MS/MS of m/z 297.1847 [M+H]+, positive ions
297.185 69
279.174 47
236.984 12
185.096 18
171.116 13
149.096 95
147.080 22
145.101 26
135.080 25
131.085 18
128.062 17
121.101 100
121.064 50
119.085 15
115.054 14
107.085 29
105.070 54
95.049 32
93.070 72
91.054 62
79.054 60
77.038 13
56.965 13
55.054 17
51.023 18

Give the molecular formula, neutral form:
C20H24O2
Exercise: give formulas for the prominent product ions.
149.096 C10H13O+, 121.101 C9H13+, 93.070 C7H9+
Compound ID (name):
Exemestane
Elucidated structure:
C=C1CC2C(CCC3(C)C(=O)CCC23)C2(C)C=CC(=O)C=C12
Which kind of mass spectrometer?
Orbitrap ID-X, MSn scans merged into one pseudo-MS2
Energy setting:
stepped or merged NCE 20/30/40/60
